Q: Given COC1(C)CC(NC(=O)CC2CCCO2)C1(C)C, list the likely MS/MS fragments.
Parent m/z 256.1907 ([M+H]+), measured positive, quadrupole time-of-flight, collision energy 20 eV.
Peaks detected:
256.1914 999 C14H26NO3+
95.0859 957 C7H11+
127.1124 722 C8H15O+
144.1391 139 C8H18NO+
130.0867 104 C6H12NO2+
112.1125 59 C7H14N+
71.0492 51 C4H7O+
113.0604 43 C6H9O2+
67.0544 34 C5H7+
224.1650 33 C13H22NO2+
CCS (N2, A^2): 164.8
